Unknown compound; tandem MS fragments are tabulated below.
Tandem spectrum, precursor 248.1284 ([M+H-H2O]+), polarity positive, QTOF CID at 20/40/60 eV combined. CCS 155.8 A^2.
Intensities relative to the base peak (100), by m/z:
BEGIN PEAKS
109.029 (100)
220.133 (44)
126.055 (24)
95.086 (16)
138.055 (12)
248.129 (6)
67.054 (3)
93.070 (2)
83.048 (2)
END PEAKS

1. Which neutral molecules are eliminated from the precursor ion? CO (carbon monoxide) to 220.133
2. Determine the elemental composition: C14H19NO4
3. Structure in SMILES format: Cc1ccc(C(=O)NCC2(C(=O)O)CCCCC2)o1
